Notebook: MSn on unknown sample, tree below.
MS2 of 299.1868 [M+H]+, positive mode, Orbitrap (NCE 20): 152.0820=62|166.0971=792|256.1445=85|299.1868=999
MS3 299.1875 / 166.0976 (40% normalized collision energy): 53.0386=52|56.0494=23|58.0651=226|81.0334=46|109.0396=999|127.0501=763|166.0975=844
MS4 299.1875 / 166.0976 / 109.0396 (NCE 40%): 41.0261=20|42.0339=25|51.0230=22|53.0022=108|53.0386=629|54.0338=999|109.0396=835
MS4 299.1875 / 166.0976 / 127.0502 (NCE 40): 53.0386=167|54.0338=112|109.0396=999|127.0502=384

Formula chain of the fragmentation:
C17H23N4O+, minus C9H11N gives C8H12N3O+, minus C3H7N gives C5H5N2O+
- What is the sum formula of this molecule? C17H22N4O
- Enter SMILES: N1(C)CCN(C(=O)c2cc(C)[nH]n2)CC1Cc1ccccc1
